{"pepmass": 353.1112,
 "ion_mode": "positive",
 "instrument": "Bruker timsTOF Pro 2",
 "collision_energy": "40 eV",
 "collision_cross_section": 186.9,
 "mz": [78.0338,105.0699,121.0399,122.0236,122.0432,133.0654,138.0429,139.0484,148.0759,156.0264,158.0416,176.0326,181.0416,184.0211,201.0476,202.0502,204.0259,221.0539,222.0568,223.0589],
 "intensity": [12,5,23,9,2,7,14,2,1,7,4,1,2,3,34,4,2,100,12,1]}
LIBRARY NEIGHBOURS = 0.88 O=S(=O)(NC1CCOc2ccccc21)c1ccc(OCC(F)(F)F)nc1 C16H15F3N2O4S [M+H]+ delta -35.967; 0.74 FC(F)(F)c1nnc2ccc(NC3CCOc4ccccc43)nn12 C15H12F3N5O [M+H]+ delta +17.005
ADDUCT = [M+H]+
NEUTRAL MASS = 352.1035
FORMULA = C17H15F3N2O3
FRAGMENTS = 221.0539 C8H8F3N2O2+; 158.0416 C7H6F2NO+; 138.0429 C6H6N2O2+; 122.0236 C6H4NO2+; 121.0399 C6H5N2O+; 105.0699 C8H9+; 78.0338 C5H4N+
GROUPS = amide; benzene ring; pyridine; trifluoromethyl
SMILES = c1cc(OCC(F)(F)F)ncc1C(=O)NC1CCOc2ccccc21
